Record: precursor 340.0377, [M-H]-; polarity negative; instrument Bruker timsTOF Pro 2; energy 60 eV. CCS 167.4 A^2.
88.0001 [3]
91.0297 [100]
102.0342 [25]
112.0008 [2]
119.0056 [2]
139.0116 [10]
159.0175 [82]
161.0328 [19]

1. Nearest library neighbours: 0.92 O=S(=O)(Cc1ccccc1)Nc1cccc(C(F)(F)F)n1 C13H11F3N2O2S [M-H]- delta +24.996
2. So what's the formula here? C14H10F3N3O2S
3. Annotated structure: N#Cc1ccc(CS(=O)(=O)Nc2cccc(C(F)(F)F)n2)cc1
